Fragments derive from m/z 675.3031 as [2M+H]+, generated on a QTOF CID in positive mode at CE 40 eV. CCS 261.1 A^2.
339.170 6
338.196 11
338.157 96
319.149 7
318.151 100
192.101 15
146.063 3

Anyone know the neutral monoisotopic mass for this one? 337.1489. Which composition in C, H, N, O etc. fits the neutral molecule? C18H21F2NO3. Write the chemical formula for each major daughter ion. 192.101 C11H14NO2+. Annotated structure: O=C(C1CCC(F)(F)CC1)N1CCC(C(=O)O)(c2ccccc2)C1. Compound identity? 1-(4,4-difluorocyclohexanecarbonyl)-3-phenylpyrrolidine-3-carboxylic acid.
